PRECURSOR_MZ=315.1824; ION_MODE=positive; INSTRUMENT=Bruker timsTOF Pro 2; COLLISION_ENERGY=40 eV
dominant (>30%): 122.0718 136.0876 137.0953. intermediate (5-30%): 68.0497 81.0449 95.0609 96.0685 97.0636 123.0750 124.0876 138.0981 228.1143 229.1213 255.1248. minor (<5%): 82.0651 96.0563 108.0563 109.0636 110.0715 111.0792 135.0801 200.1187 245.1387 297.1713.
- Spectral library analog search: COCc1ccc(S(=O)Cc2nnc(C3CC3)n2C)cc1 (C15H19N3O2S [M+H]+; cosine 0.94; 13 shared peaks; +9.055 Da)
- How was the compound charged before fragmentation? [M+H]+
- Which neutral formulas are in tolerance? C12H25F3N4S (-0.3 ppm), C17H22N4O2 (+2.7 ppm), C12H28FN2O4P (-6.2 ppm); 27 CHNOPSFCl formulas within 10 ppm
- Neutral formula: C17H22N4O2
- Putative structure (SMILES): CC(C)C(=O)Nc1ccc(OCc2nnc(C3CC3)n2C)cc1
- So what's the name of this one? N-{4-[(5-cyclopropyl-4-methyl-4H-1,2,4-triazol-3-yl)methoxy]phenyl}-2-methylpropanamide
